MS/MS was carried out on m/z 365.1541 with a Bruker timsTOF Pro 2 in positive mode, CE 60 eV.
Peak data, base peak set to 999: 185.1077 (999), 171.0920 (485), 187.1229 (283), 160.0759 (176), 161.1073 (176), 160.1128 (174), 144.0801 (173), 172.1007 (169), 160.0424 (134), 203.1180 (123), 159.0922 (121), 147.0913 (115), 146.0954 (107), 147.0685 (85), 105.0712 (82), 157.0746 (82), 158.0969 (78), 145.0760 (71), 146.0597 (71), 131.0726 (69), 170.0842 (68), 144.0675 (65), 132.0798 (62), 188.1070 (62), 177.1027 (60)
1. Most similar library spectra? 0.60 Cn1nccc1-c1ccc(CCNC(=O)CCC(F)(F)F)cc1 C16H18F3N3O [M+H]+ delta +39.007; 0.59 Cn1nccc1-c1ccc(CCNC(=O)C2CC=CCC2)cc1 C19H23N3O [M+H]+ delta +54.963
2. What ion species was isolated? [M+H]+
3. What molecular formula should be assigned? C18H24N2O4S
4. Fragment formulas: 187.1229 C12H15N2+, 185.1077 C12H13N2+, 171.0920 C11H11N2+, 161.1073 C10H13N2+, 160.0759 C10H10NO+
5. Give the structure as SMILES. CC(=O)N1CCc2cc(C(=O)N3CCC(C)(C)S(=O)(=O)CC3)ccc21
6. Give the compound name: 4-(1-acetyl-2,3-dihydro-1H-indole-5-carbonyl)-7,7-dimethyl-1lambda6,4-thiazepane-1,1-dione
